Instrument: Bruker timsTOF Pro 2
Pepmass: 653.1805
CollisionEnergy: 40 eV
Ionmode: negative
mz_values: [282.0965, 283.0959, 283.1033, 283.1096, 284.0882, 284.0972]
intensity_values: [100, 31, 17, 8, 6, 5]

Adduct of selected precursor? [2M-H]-. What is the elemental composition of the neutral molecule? C18H17NO3S. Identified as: 5-[cyclopropyl(2,3-dihydro-1H-inden-1-yl)carbamoyl]thiophene-2-carboxylic acid. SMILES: O=C(O)c1ccc(C(=O)N(C2CC2)C2CCc3ccccc32)s1.
